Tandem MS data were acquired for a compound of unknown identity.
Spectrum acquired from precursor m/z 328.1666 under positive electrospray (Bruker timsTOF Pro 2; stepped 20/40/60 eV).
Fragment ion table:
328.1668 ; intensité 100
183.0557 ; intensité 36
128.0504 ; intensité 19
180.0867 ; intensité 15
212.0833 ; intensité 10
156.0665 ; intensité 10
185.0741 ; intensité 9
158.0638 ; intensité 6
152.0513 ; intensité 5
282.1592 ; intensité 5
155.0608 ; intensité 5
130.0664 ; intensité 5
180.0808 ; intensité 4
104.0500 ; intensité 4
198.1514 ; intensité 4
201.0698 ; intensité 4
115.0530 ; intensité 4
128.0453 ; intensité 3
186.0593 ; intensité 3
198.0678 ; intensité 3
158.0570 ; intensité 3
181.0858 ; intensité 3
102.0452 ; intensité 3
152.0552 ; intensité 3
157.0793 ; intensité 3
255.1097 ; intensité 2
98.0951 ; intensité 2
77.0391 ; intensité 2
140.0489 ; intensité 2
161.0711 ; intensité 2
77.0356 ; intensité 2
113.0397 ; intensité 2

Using [M+H]+, the arithmetic 328.1666 - 1.0073 gives 327.1593 Da for M.
Neutral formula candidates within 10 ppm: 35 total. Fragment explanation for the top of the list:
C9H23FN7O3P +2.8 ppm, 67%
C18H21N3O3 +3.2 ppm, 71%
C16H18FN7 -4.4 ppm, 63%
C11H18FN9O2 +7.9 ppm, 65%
Chosen: C18H21N3O3. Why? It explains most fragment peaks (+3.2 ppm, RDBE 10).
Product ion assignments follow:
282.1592 C17H20N3O+, loss of formic acid (or H2O + CO) (CH2O2)
212.0833 C12H10N3O+, loss of C6H12O2
183.0557 C11H7N2O+, loss of C7H15NO2
156.0665 C7H10NO3+, loss of C11H12N2
155.0608 C10H7N2+, loss of C8H15NO3
Pieces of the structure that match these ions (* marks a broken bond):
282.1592 *C(CC)(CC)CNC(=O)c1cncnc1-c1ccccc1
212.0833 *CNC(=O)c1cncnc1-c1ccccc1
183.0557 *C(=O)c1cncnc1-c1ccccc1
155.0608 *c1cncnc1-c1ccccc1
Compound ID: 2-ethyl-2-{[(4-phenylpyrimidin-5-yl)formamido]methyl}butanoic acid; molecular formula C18H21N3O3; SMILES CCC(CC)(CNC(=O)c1cncnc1-c1ccccc1)C(=O)O
